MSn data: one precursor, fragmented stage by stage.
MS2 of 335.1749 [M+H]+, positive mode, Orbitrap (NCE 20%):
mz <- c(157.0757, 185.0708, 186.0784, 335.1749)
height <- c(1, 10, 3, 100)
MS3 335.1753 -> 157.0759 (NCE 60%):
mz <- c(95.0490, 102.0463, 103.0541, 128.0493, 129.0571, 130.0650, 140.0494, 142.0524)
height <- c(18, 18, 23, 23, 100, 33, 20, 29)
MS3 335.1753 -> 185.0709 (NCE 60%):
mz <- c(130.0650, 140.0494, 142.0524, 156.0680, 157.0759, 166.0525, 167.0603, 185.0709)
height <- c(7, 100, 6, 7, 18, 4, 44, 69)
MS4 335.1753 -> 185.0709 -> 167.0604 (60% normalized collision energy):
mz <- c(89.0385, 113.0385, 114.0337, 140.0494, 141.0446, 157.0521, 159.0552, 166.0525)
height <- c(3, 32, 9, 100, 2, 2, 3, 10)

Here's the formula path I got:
C21H23N2O2+ -(C11H14O2)-> C10H9N2+
C21H23N2O2+ -(C10H14O)-> C11H9N2O+ -(H2O)-> C11H7N2+
{"formula": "C21H22N2O2", "smiles": "c1(C(C)C)ccc(C)cc1OCC(=O)Nc1cccc2ncccc12"}
